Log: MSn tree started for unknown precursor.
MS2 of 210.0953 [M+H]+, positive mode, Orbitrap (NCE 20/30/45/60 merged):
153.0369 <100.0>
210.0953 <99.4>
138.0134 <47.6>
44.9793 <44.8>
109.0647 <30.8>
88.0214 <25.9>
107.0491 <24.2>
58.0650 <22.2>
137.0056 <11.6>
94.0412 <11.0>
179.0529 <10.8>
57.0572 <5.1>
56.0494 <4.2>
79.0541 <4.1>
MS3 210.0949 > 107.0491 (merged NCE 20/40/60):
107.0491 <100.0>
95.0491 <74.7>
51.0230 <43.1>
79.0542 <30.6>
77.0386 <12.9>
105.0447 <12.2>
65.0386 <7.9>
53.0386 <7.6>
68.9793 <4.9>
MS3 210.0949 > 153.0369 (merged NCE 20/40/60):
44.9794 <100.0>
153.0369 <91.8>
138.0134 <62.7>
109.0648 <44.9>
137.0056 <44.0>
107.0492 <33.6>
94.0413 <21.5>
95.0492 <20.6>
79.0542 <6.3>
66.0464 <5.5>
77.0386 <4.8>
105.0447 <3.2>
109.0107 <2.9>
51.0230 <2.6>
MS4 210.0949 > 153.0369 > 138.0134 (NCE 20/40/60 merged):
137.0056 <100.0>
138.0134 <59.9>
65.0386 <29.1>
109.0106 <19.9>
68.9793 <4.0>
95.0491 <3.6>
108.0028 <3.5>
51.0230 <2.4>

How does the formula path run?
C11H16NOS+ -(C4H9NS)-> C7H7O+
C11H16NOS+ -(C3H7N)-> C8H9OS+ -(CH3)-> C7H6OS+
1. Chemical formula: C11H15NOS
2. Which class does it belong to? Benzothiazepines
3. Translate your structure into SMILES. COc1ccc2c(c1)CN(C)CCS2
